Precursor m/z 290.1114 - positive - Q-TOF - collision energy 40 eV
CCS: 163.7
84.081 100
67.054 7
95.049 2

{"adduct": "[M+H]+", "candidate_formulas": "C13H18F2NO2P (-0.7 ppm), C12H14F3N3O2 (+1.1 ppm), C12H17F2N3OS (-6.6 ppm), C18H12FN3 (+9.0 ppm); 27 CHNOPSFCl formulas within 10 ppm", "formula": "C12H14F3N3O2", "fragments": "84.081 C5H10N+; 67.054 C5H7+", "smiles": "FC(F)(F)c1c[nH]c(=O)c(NC(=O)C2(N)CCCC2)c1", "name": "1-amino-N-[2-oxo-5-(trifluoromethyl)-1,2-dihydropyridin-3-yl]cyclopentane-1-carboxamide"}
